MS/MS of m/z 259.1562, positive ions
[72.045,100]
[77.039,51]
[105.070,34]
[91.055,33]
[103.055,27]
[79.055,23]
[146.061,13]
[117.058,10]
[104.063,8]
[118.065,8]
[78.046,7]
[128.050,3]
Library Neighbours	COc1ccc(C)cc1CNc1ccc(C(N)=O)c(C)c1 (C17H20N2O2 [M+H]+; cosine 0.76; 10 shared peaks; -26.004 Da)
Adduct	[M+H]+
Formula	C14H18N4O
Smiles	CN(C)C(=O)NCc1cccc(Cn2ccnc2)c1
Instrument	Bruker timsTOF Pro 2
Collision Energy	60 eV
Ccs	159.0
